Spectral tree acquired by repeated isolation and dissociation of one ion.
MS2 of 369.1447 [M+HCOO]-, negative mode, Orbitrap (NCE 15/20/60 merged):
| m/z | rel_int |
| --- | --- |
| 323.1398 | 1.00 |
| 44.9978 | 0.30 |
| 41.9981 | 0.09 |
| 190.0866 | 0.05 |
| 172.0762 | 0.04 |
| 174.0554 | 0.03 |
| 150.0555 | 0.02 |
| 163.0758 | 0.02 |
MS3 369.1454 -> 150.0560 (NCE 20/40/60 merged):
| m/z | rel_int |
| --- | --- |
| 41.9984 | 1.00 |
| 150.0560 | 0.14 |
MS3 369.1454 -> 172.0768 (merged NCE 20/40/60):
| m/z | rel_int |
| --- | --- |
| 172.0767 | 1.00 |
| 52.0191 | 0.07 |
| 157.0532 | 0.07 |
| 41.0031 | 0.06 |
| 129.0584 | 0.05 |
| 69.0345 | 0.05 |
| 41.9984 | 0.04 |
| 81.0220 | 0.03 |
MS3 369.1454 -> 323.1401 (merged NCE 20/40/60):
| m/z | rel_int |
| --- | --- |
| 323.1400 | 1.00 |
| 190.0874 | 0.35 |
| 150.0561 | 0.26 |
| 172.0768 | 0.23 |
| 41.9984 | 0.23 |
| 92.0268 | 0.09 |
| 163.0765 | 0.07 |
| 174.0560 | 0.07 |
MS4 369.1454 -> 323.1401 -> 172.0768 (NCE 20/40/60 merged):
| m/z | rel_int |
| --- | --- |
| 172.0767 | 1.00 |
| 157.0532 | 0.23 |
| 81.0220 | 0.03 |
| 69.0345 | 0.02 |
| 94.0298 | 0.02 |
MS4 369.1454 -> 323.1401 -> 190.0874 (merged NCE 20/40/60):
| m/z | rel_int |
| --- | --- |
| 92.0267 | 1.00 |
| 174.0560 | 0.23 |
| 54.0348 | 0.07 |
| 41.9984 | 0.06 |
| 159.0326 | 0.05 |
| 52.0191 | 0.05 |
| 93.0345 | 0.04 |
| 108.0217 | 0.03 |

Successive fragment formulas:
C20H21N2O5- -(C12H13NO3)-> C8H8NO2-
C20H21N2O5- -(C9H11NO4)-> C11H10NO-
C20H21N2O5- -(CH2O2)-> C19H19N2O3- -(C8H9NO2)-> C11H10NO-
C20H21N2O5- -(CH2O2)-> C19H19N2O3- -(C8H7NO)-> C11H12NO2-
FORMULA: C19H20N2O3
NAME: rac-3-methoxy-N-[(2R,3S)-6-oxo-2-phenylpiperidin-3-yl]benzamide
SMILES: COc1cccc(C(=O)NC2CCC(=O)NC2c2ccccc2)c1
